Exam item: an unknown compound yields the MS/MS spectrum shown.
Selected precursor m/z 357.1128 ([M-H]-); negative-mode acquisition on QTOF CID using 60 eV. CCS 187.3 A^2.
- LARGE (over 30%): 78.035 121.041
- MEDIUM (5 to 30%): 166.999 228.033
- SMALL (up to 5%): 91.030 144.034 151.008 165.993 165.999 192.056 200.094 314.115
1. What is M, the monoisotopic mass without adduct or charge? 358.1197
2. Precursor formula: C18H18ClN4O2-
3. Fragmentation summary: 228.033 C12H7ClN3-, 121.041 C6H5N2O-, 78.035 C5H4N-
4. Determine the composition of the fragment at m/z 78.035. C5H4N-
5. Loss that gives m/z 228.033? C6H11NO2
6. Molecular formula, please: C18H19ClN4O2
7. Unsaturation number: 11
8. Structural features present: amide; aniline nitrogen; benzene ring; pyridine; piperidine; aryl chloride
9. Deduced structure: NC(=O)c1ccc(C(=O)Nc2cc(Cl)ccc2N2CCCCC2)cn1
